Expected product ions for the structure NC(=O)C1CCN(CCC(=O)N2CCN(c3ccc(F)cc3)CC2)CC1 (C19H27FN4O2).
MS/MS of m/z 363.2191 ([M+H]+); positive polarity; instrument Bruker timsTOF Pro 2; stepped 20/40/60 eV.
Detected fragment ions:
strong (>30%): 141.103 [C7H13N2O+] 363.219 [C19H28FN4O2+]
medium (5-30%): 96.081 [C6H10N+] 98.060 [C5H8NO+] 112.076 [C6H10NO+]
weak (<5%): 124.076 [C7H10NO+] 346.192 [C19H25FN3O2+]
Collision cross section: 195.6
